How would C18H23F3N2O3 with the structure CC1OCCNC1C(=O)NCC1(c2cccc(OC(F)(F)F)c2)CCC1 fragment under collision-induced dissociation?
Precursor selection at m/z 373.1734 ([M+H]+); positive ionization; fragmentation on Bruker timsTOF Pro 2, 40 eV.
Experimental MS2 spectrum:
Tall, > 30 %:
100.076 [C5H10NO+]
Medium, 5–30 %:
175.037 [C8H6F3O+] 82.065 [C5H8N+]
Short, ≤ 5 %:
229.083 [C12H12F3O+] 72.081 [C4H10N+]
